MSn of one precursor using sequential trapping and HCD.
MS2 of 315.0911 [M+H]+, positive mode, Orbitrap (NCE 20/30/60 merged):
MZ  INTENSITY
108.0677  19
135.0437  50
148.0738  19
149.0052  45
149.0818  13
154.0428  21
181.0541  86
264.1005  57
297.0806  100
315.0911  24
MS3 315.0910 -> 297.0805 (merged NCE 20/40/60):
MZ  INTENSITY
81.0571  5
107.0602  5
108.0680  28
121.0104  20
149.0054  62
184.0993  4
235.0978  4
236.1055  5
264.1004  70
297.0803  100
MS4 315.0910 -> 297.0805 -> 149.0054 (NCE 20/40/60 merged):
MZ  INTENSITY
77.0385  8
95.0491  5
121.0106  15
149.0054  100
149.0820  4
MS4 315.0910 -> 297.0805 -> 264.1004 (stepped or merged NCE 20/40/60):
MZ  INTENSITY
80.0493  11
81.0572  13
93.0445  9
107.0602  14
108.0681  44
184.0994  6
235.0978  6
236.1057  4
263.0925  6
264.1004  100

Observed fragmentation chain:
C15H15N4O2S+ -(H2O)-> C15H13N4OS+ -(C7H8N4)-> C8H5OS+
C15H15N4O2S+ -(H2O)-> C15H13N4OS+ -(HS)-> C15H12N4O+
1. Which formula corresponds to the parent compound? C15H14N4O2S
2. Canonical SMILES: c1(C)cc(C)nc2nc(SCc3ccccc3C(=O)O)nn12
